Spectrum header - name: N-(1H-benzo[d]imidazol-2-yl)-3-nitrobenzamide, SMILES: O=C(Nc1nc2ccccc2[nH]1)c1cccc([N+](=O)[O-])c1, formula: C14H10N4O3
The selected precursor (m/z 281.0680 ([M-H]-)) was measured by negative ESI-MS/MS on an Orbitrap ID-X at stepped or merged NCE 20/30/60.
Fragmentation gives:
- big peaks, >30%: 281.0671 [C14H9N4O3-], 158.0358 [C8H4N3O-]
- mid-size peaks, 5-30%: 45.9930 [NO2-]
